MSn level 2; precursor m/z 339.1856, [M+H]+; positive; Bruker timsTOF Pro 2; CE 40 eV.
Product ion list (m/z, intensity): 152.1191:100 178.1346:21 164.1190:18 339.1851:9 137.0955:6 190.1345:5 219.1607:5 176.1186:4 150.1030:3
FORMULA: C16H26N4O2S
SMILES: Cc1cc(C(C)C)nc(N2CCN(S(=O)(=O)C3(C)CC3)CC2)n1
